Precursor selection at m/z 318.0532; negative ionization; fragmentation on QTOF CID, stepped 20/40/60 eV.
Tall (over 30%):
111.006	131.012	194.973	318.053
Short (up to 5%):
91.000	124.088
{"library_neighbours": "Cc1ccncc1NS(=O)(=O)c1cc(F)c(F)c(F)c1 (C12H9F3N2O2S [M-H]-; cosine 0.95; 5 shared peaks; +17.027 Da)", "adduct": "[M-H]-", "candidate_formulas": "C12H12F3N3O2S (+0.8 ppm), C9H11ClFN7O3 (+2.8 ppm), C14H13ClF3NO2 (+5.6 ppm), C13H15ClFNO5 (-5.6 ppm), C9H13N5O6S (+5.7 ppm); 75 CHNOPSFCl formulas within 10 ppm", "formula": "C12H12F3N3O2S", "smiles": "O=S(=O)(Nc1cc(C(C)C)n[nH]1)c1cc(F)c(F)c(F)c1", "name": "3,4,5-trifluoro-N-[3-(propan-2-yl)-1H-pyrazol-5-yl]benzene-1-sulfonamide"}
